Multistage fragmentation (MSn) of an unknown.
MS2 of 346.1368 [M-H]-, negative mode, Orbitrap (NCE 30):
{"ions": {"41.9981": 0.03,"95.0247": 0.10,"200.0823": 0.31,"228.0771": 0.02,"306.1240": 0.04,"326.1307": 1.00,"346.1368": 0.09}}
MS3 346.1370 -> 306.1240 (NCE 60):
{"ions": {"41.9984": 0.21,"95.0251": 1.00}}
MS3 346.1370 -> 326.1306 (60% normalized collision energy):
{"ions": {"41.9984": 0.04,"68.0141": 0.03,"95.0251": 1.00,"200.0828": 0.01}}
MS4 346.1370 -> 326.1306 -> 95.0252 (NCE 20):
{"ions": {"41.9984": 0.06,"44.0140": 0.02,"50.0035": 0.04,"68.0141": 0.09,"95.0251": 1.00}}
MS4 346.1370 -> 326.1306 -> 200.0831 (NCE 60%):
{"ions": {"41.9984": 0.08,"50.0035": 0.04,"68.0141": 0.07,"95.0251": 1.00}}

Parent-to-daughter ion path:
C18H18F2N3O2- -(F2H2)-> C18H16N3O2-
C18H18F2N3O2- -(FH)-> C18H17FN3O2- -(C14H14FNO)-> C4H3N2O-
C18H18F2N3O2- -(FH)-> C18H17FN3O2- -(C7H7FO)-> C11H10N3O-
1. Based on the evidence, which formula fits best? C18H19F2N3O2
2. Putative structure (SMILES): O=C(Nc1cccc(Cn2cccnc2=O)c1)C1CCCC(F)(F)C1
